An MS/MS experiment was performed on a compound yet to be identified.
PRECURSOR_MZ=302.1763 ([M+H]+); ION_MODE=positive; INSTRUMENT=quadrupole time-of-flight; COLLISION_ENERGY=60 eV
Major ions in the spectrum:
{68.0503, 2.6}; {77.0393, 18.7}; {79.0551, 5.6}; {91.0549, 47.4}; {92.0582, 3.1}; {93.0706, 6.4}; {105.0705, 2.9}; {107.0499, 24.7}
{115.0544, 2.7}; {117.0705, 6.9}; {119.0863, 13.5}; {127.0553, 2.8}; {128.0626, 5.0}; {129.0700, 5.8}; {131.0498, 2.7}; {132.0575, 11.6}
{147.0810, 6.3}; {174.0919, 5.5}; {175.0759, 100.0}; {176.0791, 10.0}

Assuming [M+H]+, what neutral mass results? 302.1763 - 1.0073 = 301.1690 Da.
Neutral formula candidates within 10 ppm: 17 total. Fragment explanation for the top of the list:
C11H23N7OS +1.8 ppm, 87%
C18H23NO3 +4.1 ppm, 95%
C13H24ClN5O +6.9 ppm, 82%
Since C18H23NO3 explains more fragment intensity than any rival, it was chosen (+4.1 ppm, RDBE 8).
Formulas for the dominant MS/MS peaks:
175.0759 C11H11O2+, loss of C7H13NO
132.0575 C9H8O+, loss of C9H16NO2
119.0863 C9H11+, loss of C9H13NO3
117.0705 C9H9+, loss of C9H15NO3
107.0499 C7H7O+, loss of C11H17NO2; hydroxybenzyl
91.0549 C7H7+, loss of C11H17NO3; benzyl/tropylium
77.0393 C6H5+, loss of C12H19NO3; phenyl
Annotated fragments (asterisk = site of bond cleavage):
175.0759 *C(=O)c1cc2c(cc1O)CCCC2
Answer: C18H23NO3, C1CC2CC(O)CC1N2C(=O)c1cc2c(cc1O)CCCC2
